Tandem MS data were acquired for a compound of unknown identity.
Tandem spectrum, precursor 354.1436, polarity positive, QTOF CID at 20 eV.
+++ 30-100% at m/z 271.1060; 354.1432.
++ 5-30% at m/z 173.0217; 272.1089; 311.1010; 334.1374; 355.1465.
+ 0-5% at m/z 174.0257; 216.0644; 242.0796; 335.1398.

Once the [M+H]+ adduct is accounted for, M = 354.1436 - 1.0073 = 353.1363 Da.
My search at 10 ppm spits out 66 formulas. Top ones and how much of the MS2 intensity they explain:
C14H19F4N3O3 +0.2 ppm, 88%
C10H18F3N9S +1.5 ppm, 88%
C17H18F3N3O2 +3.4 ppm, 88%
C11H20FN5O7 +4.7 ppm, 89%
Peak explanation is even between C17H18F3N3O2 and C11H20FN5O7. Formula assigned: C17H18F3N3O2 (+3.4 ppm, RDBE 9).
Subformula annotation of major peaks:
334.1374 C17H18F2N3O2+, loss of hydrogen fluoride (FH)
311.1010 C15H14F3N2O2+, loss of C2H5N
271.1060 C13H14F3N2O+, loss of C4H5NO
173.0217 C8H4F3O+, loss of C9H15N3O
Matched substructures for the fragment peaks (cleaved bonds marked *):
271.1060 *CN1CCN(C(=O)c2ccccc2C(F)(F)F)CC1
173.0217 *C(=O)c1ccccc1C(F)(F)F
Which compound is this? 1-[(3-methyl-1,2-oxazol-5-yl)methyl]-4-[2-(trifluoromethyl)benzoyl]piperazine, C17H18F3N3O2, SMILES Cc1cc(CN2CCN(C(=O)c3ccccc3C(F)(F)F)CC2)on1.
